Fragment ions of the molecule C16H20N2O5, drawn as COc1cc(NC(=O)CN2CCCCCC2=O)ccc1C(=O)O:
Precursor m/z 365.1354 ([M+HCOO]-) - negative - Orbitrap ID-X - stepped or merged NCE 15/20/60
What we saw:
319.1300  100% <C16H19N2O5->, 122.0612  29% <C7H8NO->, 134.0248  26% <C7H4NO2->, 178.0145  15% <C8H4NO4->, 107.0378  14% <C6H5NO->, 166.0509  5% <C8H8NO3->, 179.0825  3% <C9H11N2O2->
